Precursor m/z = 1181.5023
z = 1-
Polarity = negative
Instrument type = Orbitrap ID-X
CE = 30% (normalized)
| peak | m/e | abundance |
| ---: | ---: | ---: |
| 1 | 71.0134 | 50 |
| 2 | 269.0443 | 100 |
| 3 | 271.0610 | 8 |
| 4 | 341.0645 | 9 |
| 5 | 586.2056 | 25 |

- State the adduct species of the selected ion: [M-H]-
- Which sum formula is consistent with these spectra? C57H82O26
- Assign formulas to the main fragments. 71.0134 C3H3O2-
- What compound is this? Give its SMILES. CC1OC(OC2C(=O)c3c(cc4cc(OC5CC(OC6CC(O)C(OC)C(C)O6)C(OC(C)=O)C(C)O5)c(C)c(O)c4c3O)CC2C(OC)C(=O)C(O)C(C)O)CC(OC2CC(OC3CC(C)(O)C(OC(C)=O)C(C)O3)C(O)C(C)O2)C1O
- Title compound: chromomycin a3
